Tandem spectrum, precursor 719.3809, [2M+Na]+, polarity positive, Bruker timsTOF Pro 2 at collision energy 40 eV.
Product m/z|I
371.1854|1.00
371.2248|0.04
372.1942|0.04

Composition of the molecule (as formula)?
C18H25FN4O2
MS2 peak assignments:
371.1854 C18H25FN4NaO2+
